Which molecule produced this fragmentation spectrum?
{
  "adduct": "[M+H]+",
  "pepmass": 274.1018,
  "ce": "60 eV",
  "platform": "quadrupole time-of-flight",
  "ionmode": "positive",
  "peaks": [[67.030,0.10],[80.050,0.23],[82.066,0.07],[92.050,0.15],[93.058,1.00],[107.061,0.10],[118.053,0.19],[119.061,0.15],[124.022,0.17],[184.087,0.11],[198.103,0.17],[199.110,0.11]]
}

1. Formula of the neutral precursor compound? C14H15N3OS
2. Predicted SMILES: CC(=O)Nc1ccc(Sc2nc(C)cc(C)n2)cc1
3. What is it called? N-{4-[(4,6-dimethylpyrimidin-2-yl)sulfanyl]phenyl}acetamide
